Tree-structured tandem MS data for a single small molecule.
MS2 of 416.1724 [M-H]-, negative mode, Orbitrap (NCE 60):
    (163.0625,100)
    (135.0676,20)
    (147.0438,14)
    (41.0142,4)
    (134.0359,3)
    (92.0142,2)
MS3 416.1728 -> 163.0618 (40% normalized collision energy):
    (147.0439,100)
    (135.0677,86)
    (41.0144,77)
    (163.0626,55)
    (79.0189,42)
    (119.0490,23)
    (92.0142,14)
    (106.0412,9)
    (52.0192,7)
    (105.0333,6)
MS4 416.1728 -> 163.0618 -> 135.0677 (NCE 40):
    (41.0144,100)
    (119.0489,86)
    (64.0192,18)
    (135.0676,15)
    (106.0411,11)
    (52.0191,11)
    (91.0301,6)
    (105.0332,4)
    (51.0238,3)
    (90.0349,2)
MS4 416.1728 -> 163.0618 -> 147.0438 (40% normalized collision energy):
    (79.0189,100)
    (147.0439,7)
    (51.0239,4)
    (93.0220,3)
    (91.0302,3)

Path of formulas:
C23H22N5O3- -(C16H15NO2)-> C7H7N4O- -(CO)-> C6H7N4-
C23H22N5O3- -(C16H15NO2)-> C7H7N4O- -(H2N)-> C7H5N3O-
Write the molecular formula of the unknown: C23H23N5O3
Resolved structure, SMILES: COc1ccc(C(NC(=O)NCc2nc(-c3ccco3)n[nH]2)c2ccc(C)cc2)cc1
